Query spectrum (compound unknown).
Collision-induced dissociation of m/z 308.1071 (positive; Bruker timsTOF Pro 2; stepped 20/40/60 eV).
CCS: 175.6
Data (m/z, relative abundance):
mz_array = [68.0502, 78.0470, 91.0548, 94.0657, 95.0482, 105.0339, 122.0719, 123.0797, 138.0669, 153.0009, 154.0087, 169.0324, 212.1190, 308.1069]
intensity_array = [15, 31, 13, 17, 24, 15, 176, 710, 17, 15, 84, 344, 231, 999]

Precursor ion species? [M+H]+. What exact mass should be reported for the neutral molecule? 307.0991. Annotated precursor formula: C14H18N3O3S+. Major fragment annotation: 169.0324 C8H9O2S+; 123.0797 C8H11O+; 122.0719 C6H8N3+. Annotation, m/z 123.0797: C8H11O+. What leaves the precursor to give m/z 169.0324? C6H9N3O. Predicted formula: C14H17N3O3S. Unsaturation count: 8. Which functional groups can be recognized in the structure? methoxy, benzene ring. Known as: 3-cyclopropyl-5-{[4-(methoxymethyl)benzenesulfonyl]methyl}-1H-1,2,4-triazole. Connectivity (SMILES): COCc1ccc(S(=O)(=O)Cc2nc(C3CC3)n[nH]2)cc1.
